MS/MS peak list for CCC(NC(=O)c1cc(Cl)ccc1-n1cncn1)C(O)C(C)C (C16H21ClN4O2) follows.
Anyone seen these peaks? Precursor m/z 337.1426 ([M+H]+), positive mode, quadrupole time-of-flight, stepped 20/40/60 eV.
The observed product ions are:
97.1016 [74] | 123.9954 [422] | 179.0013 [52] | 206.0123 [999] | 319.1326 [114]
CCS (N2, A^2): 180.9
